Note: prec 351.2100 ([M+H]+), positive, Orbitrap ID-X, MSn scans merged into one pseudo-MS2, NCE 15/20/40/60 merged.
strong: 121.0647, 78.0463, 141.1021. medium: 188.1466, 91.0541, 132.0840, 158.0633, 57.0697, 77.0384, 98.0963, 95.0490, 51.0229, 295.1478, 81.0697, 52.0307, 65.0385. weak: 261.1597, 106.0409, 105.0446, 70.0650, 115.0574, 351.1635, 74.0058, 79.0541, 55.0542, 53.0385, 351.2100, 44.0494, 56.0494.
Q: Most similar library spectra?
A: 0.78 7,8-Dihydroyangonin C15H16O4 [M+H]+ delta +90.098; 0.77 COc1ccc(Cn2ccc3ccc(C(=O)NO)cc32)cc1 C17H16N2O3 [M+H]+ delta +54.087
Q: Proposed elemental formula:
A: C19H30N2O2S
Q: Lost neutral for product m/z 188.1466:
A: C9H9NO2
Q: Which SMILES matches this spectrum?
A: COc1ccc(CNC(=O)N2CCCCC2CSC(C)(C)C)cc1
